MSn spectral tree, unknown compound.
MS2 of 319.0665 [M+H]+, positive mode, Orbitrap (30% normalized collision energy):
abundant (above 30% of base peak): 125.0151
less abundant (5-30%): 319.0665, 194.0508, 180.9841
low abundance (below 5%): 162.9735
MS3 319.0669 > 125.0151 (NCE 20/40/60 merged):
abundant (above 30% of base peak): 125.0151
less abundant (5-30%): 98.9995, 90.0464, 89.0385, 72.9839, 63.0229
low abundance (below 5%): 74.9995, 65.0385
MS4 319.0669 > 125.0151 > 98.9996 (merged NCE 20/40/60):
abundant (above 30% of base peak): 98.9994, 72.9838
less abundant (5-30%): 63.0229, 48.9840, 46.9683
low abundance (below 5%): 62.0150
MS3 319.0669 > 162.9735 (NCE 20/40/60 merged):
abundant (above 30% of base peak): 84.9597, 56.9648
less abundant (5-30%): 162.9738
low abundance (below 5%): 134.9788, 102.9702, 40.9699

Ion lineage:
C16H16ClN2OS+ -(C9H10N2OS)-> C7H6Cl+ -(C2H2)-> C5H4Cl+
formula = C16H15ClN2OS
smiles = COc1ccc2c(c1)nc(SCc1ccc(Cl)cc1)n2C
